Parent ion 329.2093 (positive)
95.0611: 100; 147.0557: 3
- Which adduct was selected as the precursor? [M+H]+
- Predicted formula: C17H24N6O
- Top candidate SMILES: c1nn(C)cc1CN1CCCN(c2ncccc2C(=O)NC)CC1
- Which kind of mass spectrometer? Bruker timsTOF Pro 2
- Energy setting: 60 eV
- CCS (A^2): 177.3
